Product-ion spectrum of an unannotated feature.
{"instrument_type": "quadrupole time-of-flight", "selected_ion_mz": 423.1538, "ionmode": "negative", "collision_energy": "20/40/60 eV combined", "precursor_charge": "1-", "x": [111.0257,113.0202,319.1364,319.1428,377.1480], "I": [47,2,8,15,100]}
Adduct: [M+HCOO]-
Formula: C20H21F3N2O2
Smiles: O=C(COc1ccc(F)cc1)NC1CCN(Cc2ccc(F)c(F)c2)CC1
